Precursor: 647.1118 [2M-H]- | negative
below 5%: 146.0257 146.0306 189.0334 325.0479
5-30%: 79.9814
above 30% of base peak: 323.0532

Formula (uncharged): C14H16N2O3S2
Can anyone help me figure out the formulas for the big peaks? 323.0532 C14H15N2O3S2-; 189.0334 C6H9N2O3S-; 79.9814 H2NO2S-
What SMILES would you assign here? NS(=O)(=O)CC1CCN(C(=O)c2cc3ccccc3s2)C1
Compound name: [1-(1-benzothiophene-2-carbonyl)pyrrolidin-3-yl]methanesulfonamide
Which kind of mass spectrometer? Bruker timsTOF Pro 2
Which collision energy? 40 eV
Collision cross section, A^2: 236.5
